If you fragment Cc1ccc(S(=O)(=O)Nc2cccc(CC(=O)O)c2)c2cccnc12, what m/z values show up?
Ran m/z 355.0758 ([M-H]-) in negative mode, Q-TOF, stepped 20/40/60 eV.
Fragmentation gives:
masses: [142.0666, 206.0285, 247.1242, 311.0869, 355.0759]
heights: [184, 67, 153, 999, 57]
ann: ["C10H8N-", "C10H8NO2S-", null, "C17H15N2O2S-", "C18H15N2O4S-"]
Ion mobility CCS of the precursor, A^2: 180.9
